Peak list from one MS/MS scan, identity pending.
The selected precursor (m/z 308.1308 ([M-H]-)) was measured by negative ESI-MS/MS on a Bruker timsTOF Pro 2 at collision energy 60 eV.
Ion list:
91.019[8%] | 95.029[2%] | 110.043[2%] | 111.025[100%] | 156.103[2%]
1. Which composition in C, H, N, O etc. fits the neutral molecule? C16H20FNO4
2. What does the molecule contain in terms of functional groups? carboxylic acid, amide, benzene ring, aryl fluoride
3. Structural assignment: C(Oc1ccccc1F)C(=O)N1CCCC(CC(=O)O)CC1
